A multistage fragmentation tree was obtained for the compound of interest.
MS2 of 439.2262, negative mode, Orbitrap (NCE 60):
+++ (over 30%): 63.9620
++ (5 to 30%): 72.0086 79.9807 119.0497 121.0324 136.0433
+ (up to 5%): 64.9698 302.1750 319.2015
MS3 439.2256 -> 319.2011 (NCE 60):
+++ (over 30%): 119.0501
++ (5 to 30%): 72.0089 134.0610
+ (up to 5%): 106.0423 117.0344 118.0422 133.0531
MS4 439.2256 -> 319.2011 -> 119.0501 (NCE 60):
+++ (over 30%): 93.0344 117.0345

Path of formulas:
C22H35N2O5S- -(C4H8O2S)-> C18H27N2O3- -(C10H20N2O2)-> C8H7O-
1. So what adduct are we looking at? [M-H]-
2. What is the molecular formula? C22H36N2O5S
3. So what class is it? Amino acids, peptides, and analogues
4. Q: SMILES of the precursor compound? CCCCS(=O)(=O)NC(Cc1ccc(OCCCCC2CCNCC2)cc1)C(=O)O
5. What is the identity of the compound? tirofiban
